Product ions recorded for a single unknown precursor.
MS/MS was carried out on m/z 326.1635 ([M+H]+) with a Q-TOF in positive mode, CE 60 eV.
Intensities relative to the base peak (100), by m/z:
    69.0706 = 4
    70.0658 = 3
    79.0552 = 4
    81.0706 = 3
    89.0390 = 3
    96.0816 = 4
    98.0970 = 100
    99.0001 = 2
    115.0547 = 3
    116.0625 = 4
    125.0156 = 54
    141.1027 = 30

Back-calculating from [M+H]+, 326.1635 - 1.0073 yields a neutral mass of 325.1562 Da.
Mass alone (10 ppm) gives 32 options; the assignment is C16H24ClN3O2, error +1.6 ppm, RDBE 6.
The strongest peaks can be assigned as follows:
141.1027 C7H13N2O+, loss of C9H12ClNO
125.0156 C7H6Cl+, loss of C9H19N3O2; chlorobenzyl
98.0970 C6H12N+, loss of C10H13ClN2O2
96.0816 C6H10N+, loss of C10H15ClN2O2
69.0706 C5H9+, loss of C11H16ClN3O2
Product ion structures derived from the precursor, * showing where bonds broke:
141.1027 *C(=O)NCC1CCNCC1
125.0156 *Cc1cccc(Cl)c1
98.0970 *CC1CCNCC1
96.0816 *CC1CCNCC1
ID: O=C(NCC(O)Cc1cccc(Cl)c1)NCC1CCNCC1  FORMULA: C16H24ClN3O2
